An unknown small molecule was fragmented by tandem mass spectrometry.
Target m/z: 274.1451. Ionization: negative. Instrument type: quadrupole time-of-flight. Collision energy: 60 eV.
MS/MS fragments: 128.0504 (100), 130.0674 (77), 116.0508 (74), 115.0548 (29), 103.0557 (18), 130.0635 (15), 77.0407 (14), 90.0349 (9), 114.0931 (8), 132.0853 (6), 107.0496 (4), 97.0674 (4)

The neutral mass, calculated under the [M-H]- assumption, is 274.1451 + 1.0073 = 275.1524 Da.
Searched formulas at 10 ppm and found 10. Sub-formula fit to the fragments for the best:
C16H21NO3 +0.8 ppm, 98%
C9H18FN7O2 +6.5 ppm, 42%
C14H18FN5 -8.2 ppm, 91%
C14H20F3NO +9.7 ppm, 38%
For C16H21NO3, m/z 97.0674 corresponds to C6H9O-; C14H18FN5 offers no such fragment.
C16H21NO3 explains the most fragment signal, so it is taken as the formula (+0.8 ppm, 7 rings plus double bonds).
Fragment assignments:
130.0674 C9H8N-, loss of C7H12O3
128.0504 C9H6N-, loss of C7H14O3
116.0508 C8H6N-, loss of C8H14O3
115.0548 C9H7-, loss of C7H13NO3
114.0931 C6H12NO-, loss of C10H8O2
107.0496 C7H7O-, loss of C9H13NO2
103.0557 C8H7-, loss of C8H13NO3
90.0349 C6H4N-, loss of C10H16O3
77.0407 C6H5-, loss of C10H15NO3
Proposed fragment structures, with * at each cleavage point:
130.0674 *c1cccc2c1CCCN2*
128.0504 *c1cccc2c1CCCN2*
114.0931 *N(*)C(=O)CCC(C)C
We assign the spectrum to 1-(4-methylpentanoyl)-1,2,3,4-tetrahydroquinoline-5-carboxylic acid, formula C16H21NO3, SMILES CC(C)CCC(=O)N1CCCc2c(C(=O)O)cccc21.
